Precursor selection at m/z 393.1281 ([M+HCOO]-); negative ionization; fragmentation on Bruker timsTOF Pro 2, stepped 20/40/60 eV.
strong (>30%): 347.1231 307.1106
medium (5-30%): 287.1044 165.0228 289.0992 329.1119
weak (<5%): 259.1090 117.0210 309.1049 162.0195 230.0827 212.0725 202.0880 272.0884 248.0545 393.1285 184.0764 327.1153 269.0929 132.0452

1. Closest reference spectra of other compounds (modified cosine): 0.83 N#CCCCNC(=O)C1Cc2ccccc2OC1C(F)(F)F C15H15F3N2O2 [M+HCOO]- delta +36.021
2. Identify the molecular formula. C15H19F3N2O4
3. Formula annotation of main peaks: 347.1231 C15H18F3N2O4-, 329.1119 C15H16F3N2O3-, 309.1049 C15H15F2N2O3-, 289.0992 C15H14FN2O3-, 259.1090 C14H15N2O3-
4. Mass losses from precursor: CH2O2 (formic acid from the adduct) to 347.1231
5. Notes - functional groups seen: amide, alcohol, pyrrolidine, furan, trifluoromethyl
6. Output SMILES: CCc1occ(C(F)(F)F)c1C(=O)N1CC(O)C(CC(=O)NC)C1
7. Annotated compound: rac-2-[(3R,4S)-1-[2-ethyl-4-(trifluoromethyl)furan-3-carbonyl]-4-hydroxypyrrolidin-3-yl]-N-methylacetamide
